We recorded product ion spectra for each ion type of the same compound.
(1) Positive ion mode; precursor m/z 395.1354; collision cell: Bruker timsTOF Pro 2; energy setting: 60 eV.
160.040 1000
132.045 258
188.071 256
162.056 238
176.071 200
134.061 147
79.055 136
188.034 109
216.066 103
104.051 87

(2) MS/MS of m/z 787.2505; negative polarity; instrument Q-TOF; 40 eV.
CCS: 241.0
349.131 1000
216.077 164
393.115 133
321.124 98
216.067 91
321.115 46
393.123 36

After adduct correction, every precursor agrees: 394.1281 from 395.1354 as [M+H]+; 394.1289 from 787.2505 as [2M-H]-.
Anyone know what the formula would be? C20H18N4O5
What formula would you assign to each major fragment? from the [2M-H]- precursor, 349.131 C19H17N4O3-, 216.077 C11H10N3O2-
Best-matching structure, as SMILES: c1cccc(C(NC(=O)c2nnn(-c3ccc4c(c3)OCCO4)c2C)C(=O)O)c1
